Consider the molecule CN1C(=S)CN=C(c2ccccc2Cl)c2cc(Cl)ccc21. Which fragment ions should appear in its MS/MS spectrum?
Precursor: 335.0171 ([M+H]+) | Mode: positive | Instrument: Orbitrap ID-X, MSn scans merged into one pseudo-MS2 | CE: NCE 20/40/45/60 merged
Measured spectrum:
mz_values = { 89.0385, 190.0651, 191.0729, 199.0309, 226.0419, 261.0106, 302.0373, 335.0169 };
intensity_values = { 14, 31, 25, 19, 59, 73, 54, 100 };
